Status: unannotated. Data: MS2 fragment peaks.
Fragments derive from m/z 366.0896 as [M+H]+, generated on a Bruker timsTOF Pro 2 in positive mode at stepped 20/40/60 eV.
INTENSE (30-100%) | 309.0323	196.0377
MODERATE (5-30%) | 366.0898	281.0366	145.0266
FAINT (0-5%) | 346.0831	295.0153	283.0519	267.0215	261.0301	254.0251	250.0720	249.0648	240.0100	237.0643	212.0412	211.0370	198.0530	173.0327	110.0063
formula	C17H14F3N3OS
smiles	Cc1nn(-c2cccc(C(F)(F)F)c2)c2sc(C(=O)NC3CC3)cc12
